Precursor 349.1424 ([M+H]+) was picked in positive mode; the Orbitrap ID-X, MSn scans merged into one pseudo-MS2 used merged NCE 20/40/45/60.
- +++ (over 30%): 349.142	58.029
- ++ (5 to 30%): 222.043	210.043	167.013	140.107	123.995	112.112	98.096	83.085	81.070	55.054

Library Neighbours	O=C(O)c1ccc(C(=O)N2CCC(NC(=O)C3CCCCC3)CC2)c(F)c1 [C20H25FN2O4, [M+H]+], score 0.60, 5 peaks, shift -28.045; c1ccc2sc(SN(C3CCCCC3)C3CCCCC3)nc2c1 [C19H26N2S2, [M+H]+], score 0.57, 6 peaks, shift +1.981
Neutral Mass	348.1353
Candidate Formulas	C17H21ClN4O2 (-0.5 ppm), C14H24N2O6S (-1.1 ppm), C10H20F4N6OS (-1.2 ppm), C12H22Cl2N8 (+1.9 ppm), C14H27ClF2O3S (+3.9 ppm); 40 CHNOPSFCl formulas within 5 ppm
Formula	C17H21ClN4O2
Smiles	COc1cc(-c2cn(CC(=O)NC3CCCCC3)nn2)ccc1Cl
